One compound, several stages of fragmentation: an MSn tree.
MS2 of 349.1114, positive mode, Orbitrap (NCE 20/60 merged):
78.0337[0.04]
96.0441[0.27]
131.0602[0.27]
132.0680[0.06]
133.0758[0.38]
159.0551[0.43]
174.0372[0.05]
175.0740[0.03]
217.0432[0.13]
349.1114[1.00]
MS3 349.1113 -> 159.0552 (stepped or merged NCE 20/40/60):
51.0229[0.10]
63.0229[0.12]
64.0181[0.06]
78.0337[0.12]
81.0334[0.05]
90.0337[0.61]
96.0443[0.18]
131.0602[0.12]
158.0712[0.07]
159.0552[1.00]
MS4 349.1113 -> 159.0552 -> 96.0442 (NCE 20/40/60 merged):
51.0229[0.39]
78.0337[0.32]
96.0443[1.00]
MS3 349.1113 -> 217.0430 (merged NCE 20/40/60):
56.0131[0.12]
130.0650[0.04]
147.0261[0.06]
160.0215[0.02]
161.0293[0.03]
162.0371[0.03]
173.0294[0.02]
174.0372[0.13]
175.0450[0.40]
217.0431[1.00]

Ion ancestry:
C19H17N4OS+ -(C10H10N2S)-> C9H7N2O+
C19H17N4OS+ -(C8H8N2)-> C11H9N2OS+
Ionized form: [M+H]+. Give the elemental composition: C19H16N4OS. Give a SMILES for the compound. c1ncc(-c2cccs2)cc1CNC(=O)c1c(C)nc2ccccn12.
